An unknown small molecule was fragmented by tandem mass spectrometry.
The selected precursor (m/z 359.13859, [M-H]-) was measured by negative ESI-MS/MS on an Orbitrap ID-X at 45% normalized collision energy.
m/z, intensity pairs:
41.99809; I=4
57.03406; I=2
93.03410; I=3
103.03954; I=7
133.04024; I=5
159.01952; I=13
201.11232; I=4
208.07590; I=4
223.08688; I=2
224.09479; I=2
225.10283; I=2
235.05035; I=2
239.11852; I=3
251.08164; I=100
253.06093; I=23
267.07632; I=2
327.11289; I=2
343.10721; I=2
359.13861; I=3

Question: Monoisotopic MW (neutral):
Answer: 360.1474
Question: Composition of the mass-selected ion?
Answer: C22H19N2O3-
Question: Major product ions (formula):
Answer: 253.06093 C14H9N2O3-; 251.08164 C15H11N2O2-; 159.01952 C8H3N2O2-
Question: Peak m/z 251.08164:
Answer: C15H11N2O2-
Question: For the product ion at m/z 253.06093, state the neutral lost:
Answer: C8H10
Question: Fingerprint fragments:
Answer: 41.99809 = cyanate
Question: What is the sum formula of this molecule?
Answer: C22H20N2O3
Question: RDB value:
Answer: 14
Question: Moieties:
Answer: amide; methoxy; benzene ring
Question: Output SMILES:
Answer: COc1ccccc1C(=O)Nc1cccc(NC(=O)c2cccc(C)c2)c1
